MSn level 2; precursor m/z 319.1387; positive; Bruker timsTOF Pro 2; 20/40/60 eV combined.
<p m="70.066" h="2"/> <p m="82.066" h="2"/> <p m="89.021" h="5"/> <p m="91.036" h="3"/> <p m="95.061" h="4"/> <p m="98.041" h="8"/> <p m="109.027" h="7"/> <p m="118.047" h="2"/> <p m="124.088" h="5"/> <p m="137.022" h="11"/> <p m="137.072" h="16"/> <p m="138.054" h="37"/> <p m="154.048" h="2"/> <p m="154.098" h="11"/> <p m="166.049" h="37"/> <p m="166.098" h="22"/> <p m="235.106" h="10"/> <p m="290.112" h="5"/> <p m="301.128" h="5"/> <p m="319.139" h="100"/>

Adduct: [M+H]+
Formula: C13H17F3N4O2
Diagnostic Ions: 70.066 = pyrrolinium (proline/pyrrolidine immonium)
Smiles: Cc1nc(C2(NC(=O)C3CNCC3C(F)(F)F)CCC2)no1
